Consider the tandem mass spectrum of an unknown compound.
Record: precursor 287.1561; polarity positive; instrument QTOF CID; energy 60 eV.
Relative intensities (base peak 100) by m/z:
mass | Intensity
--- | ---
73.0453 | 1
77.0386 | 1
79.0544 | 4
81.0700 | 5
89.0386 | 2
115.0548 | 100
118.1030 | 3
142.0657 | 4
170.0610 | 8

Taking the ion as [M+H]+, the neutral mass is 287.1561 - 1.0073 = 286.1488 Da.
Searched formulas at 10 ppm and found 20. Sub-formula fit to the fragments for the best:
C17H19FN2O +2.4 ppm, 100%
C7H20F2N8S -4.0 ppm, 94%
C20H18N2 +6.4 ppm, 91%
Record: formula C17H19FN2O; mass accuracy +2.4 ppm; RDBE 9; chosen by fragment support.
Product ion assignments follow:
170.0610 C11H8NO+, loss of C6H12FN
142.0657 C10H8N+, loss of C7H12FNO
81.0700 C6H9+, loss of C11H11FN2O
79.0544 C6H7+, loss of C11H13FN2O
Structural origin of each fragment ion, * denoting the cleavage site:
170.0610 *C(=O)c1ccc(-c2ccccc2)[nH]1
142.0657 *c1ccc(-c2ccccc2)[nH]1
79.0544 *c1ccccc1
Confirmed: O=C(c1ccc(-c2ccccc2)[nH]1)N1CCCC(CF)C1 (C17H19FN2O).
